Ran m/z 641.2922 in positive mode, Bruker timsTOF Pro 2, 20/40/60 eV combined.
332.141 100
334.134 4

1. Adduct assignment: [2M+Na]+
2. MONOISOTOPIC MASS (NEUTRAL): 309.1511
3. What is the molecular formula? C15H23N3O2S
